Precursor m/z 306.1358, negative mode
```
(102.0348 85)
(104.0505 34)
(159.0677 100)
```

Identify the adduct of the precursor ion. [M-H]-
Formulas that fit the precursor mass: C17H17N5O (-0.8 ppm), C9H19ClFN9 (-1.7 ppm), C12H17F4N5 (+3.5 ppm); 12 CHNOPSFCl formulas within 5 ppm
Which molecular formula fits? C17H17N5O
Give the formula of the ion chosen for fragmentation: C17H16N5O-
What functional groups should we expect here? amide; benzene ring
Give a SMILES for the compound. CC(NC(=O)Cn1nnc(-c2ccccc2)n1)c1ccccc1
Compound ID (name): N-(1-phenylethyl)-2-(5-phenyl-2H-tetraazol-2-yl)acetamide
Instrument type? Orbitrap ID-X
Energy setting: NCE 20%
